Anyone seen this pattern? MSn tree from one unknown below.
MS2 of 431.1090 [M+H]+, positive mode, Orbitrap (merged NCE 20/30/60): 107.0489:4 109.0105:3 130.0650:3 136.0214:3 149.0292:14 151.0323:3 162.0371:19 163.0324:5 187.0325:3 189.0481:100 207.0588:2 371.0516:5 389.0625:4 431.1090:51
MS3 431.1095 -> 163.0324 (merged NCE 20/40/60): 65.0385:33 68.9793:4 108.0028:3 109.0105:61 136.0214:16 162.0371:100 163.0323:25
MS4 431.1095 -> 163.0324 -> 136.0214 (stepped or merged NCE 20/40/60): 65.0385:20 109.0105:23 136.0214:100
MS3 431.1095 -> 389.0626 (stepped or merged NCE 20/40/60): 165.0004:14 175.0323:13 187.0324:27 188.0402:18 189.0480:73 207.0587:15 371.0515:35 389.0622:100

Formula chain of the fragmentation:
C21H23N2O4S2+ -(C13H16O4S)-> C8H7N2S+ -(CHN)-> C7H6NS+
C21H23N2O4S2+ -(C3H6)-> C18H17N2O4S2+
So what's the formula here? C21H22N2O4S2
Compound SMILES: CC(C)S(=O)(=O)c1ccc(CC(=O)OC2CN(c3nc4ccccc4s3)C2)cc1
